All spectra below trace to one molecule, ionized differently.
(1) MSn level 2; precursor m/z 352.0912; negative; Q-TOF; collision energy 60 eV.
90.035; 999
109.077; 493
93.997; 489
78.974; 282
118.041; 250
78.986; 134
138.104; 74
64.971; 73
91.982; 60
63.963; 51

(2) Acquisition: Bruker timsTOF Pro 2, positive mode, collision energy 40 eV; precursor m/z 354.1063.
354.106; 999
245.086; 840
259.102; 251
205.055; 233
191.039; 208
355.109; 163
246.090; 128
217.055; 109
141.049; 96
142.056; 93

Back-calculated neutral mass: 353.0985 from 352.0912 as [M-H]-; 353.0990 from 354.1063 as [M+H]+.
Anyone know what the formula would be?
C14H19N5O2S2
Which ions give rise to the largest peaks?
from the [M-H]- precursor, 109.077 C6H9N2-, 93.997 CH4NO2S-, 78.986 CH3O2S-, 78.974 HNO2S-, 64.971 HO2S-
SMILES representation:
CS(=O)(=O)NCC1CCCN(c2nnc(-c3ccccn3)s2)C1
